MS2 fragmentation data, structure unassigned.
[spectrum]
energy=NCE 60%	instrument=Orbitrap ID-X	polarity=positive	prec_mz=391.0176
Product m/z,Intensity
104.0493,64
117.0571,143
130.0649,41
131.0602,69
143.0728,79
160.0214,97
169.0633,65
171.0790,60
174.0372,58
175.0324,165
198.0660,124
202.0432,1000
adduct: [M+H]+
neutral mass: 390.0109
formula: C17H12Cl2N4OS
rdbe: 13
groups: amide; thioether; benzene ring; pyridine; aryl chloride
smiles: O=C(CSc1ccc(-c2cccnc2)nn1)Nc1cc(Cl)ccc1Cl
